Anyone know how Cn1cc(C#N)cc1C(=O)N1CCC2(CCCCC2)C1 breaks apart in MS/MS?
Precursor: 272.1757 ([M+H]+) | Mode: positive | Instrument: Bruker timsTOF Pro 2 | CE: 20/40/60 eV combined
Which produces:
78.034 -> 6 <C5H4N+>; 79.054 -> 3 <C6H7+>; 81.070 -> 10 <C6H9+>; 95.086 -> 2 <C7H11+>; 105.045 -> 9 <C6H5N2+>; 133.040 -> 56 <C7H5N2O+>; 138.128 -> 3 <C9H16N+>; 166.123 -> 15 <C10H16NO+>; 272.177 -> 100 <C16H22N3O+>
Collision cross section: 172.4
